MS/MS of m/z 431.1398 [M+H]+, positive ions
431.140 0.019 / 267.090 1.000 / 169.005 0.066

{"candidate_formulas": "C20H20ClFN6O2 (+1.1 ppm), C21H28Cl2O5 (+2.7 ppm), C15H28FN2O7PS (-3.2 ppm), C11H25F3N4O8S (-4.6 ppm); 120 CHNOPSFCl formulas within 5 ppm", "formula": "C20H20ClFN6O2", "smiles": "COc1ccc(Cl)cc1C(=O)N1CCN(Cc2nnnn2-c2cccc(F)c2)CC1", "instrument": "Orbitrap ID-X", "collision_energy": "NCE 15%"}
